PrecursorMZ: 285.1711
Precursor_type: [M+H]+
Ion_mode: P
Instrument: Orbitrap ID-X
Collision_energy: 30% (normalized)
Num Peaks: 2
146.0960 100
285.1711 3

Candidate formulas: C16H20N4O (+0.4 ppm), C8H22ClFN8 (-0.6 ppm), C8H24N6O3S (+2.7 ppm), C13H21FN4O2 (-3.6 ppm); 7 CHNOPSFCl formulas within 5 ppm. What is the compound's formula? C16H20N4O. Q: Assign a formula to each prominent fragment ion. 146.0960 C10H12N+. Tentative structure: Cc1ccc2c(c1)N(Cc1nnc3n1CCOCC3)CC2.
